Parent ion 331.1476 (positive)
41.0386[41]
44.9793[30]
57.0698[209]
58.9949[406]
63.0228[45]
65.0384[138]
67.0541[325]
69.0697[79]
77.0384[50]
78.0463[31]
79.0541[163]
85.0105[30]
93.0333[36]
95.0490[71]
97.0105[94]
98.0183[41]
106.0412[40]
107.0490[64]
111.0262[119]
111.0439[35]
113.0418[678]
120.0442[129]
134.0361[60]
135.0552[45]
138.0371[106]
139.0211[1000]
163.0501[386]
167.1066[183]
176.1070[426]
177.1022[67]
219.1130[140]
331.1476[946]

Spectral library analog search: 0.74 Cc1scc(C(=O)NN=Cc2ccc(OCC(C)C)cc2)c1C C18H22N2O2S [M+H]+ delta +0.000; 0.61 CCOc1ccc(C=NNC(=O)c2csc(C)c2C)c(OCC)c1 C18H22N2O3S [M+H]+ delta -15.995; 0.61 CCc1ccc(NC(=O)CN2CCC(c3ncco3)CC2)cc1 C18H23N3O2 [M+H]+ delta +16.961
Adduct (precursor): [M+H]+
Give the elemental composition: C18H22N2O2S
Peak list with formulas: 176.1070 C11H14NO+; 139.0211 C7H7OS+; 113.0418 C6H9S+
Neutral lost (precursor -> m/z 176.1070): C7H9NOS
Informative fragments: 57.0698 = butyl cation
Structural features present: amide, benzene ring, thiophene
Annotated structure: CCCCOc1cccc(C=NNC(=O)c2csc(C)c2C)c1
Which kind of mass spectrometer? Orbitrap ID-X, MSn scans merged into one pseudo-MS2
Energy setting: stepped or merged NCE 20/30/40/60
